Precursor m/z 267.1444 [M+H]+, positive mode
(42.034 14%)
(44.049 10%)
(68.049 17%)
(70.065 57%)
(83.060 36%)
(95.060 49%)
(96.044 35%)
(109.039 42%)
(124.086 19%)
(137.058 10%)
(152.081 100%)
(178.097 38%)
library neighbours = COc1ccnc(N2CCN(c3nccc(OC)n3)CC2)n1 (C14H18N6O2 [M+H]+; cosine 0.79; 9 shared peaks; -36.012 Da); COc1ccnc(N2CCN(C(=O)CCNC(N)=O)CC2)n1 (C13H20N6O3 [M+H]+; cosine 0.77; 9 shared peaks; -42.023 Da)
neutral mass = 266.1379
candidate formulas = C12H26O2S2 (-1.1 ppm), C10H20F2N4S (-2.1 ppm), C11H22O7 (+2.1 ppm), C12H18N4O3 (-2.9 ppm), C12H21ClF2N2 (+3.7 ppm); 6 CHNOPSFCl formulas within 5 ppm
formula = C12H18N4O3
fragments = 152.081 C7H10N3O+, 95.060 C5H7N2+, 70.065 C4H8N+
smiles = COc1ccnc(N2CCN(C(C)C(=O)O)CC2)n1
instrument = Orbitrap ID-X
collision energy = NCE 60
